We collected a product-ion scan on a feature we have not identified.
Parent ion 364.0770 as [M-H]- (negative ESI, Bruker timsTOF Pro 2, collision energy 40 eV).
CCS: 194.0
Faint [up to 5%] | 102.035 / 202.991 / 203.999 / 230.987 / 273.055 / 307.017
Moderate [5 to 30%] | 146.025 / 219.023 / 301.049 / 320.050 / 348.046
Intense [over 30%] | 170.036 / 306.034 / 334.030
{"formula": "C19H15N3O3S", "smiles": "COc1ccc(-c2csc(NC(=O)c3ccc(C#N)cc3)n2)cc1OC"}
